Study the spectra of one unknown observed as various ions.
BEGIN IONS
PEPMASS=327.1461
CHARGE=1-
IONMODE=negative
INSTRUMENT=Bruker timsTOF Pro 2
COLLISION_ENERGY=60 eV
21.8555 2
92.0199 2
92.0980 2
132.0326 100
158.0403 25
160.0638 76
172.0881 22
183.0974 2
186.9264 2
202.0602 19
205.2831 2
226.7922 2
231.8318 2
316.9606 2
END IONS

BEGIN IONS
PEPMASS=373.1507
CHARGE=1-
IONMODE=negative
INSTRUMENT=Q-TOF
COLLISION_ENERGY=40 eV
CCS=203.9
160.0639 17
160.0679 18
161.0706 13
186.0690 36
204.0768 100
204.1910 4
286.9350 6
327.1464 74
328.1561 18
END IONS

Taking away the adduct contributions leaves 328.1534 from 327.1461 as [M-H]-, 328.1525 from 373.1507 as [M+HCOO]-.
What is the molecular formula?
C17H20N4O3
Fragment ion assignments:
from the [M-H]- precursor, 202.0602 C10H8N3O2-; 172.0881 C10H10N3-; 160.0638 C9H8N2O-; 132.0326 C7H4N2O-
Structure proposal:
CCn1c(=O)[nH]c2cc(C(=O)NC(C)c3c(C)noc3C)ccc21
